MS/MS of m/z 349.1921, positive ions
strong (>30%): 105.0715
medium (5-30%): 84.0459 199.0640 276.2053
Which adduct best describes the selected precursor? [M+H]+. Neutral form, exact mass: 348.1838. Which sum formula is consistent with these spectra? C22H24N2O2. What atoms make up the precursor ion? C22H25N2O2+. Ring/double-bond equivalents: 12. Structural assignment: C1CCC(C(=O)N2CC(Cc3ccccc3)C2)N1C(=O)c1ccccc1. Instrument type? Bruker timsTOF Pro 2. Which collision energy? 20 eV. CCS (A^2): 269.2.
